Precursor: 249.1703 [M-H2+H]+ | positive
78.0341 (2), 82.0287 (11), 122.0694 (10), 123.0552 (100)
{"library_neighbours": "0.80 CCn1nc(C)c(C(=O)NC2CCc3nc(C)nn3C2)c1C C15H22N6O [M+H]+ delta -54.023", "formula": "C13H22N4O", "fragments": "123.0552 C6H7N2O+, 122.0694 C6H8N3+, 82.0287 C4H4NO+", "smiles": "C1CNCC1N(CCC)C(=O)c1cnn(C)c1C", "instrument": "Bruker timsTOF Pro 2", "collision_energy": "60 eV"}
